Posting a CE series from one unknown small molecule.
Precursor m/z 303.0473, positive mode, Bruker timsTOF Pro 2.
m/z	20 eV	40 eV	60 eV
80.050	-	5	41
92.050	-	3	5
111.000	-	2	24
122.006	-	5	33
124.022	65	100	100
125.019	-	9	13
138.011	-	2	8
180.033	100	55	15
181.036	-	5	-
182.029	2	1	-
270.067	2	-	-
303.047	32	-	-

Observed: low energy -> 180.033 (C8H7ClN3+) base peak; high energy -> 124.022 (C6H6NS+) base peak.
Adduct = [M+H]+
Fragments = 180.033 C8H7ClN3+, 124.022 C6H6NS+, 122.006 C6H4NS+, 111.000 C6H4Cl+, 80.050 C5H6N+
Formula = C14H11ClN4S
Smiles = c1cccnc1CSc1nncn1-c1cccc(Cl)c1
